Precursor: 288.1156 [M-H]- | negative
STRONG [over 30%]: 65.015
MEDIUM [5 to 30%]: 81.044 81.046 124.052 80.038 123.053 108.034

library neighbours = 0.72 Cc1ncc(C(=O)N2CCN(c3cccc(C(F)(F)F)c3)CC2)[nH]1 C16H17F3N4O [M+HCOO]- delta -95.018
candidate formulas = C15H16FN3O2 (+0.8 ppm), C8H16FN9S (-1.6 ppm), C8H13F2N9O (+6.1 ppm), C7H21ClFN7S (-7.9 ppm), C8H21FN3O5P (+9.0 ppm); 26 CHNOPSFCl formulas within 10 ppm
formula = C15H16FN3O2
smiles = c1(=O)nc(NC(=O)C(C)(C)c2ccc(F)cc2)cc(C)[nH]1
name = 2-(4-fluorophenyl)-2-methyl-N-(6-methyl-2-oxo-1,2-dihydropyrimidin-4-yl)propanamide
instrument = Bruker timsTOF Pro 2
collision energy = 60 eV
ccs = 171.6
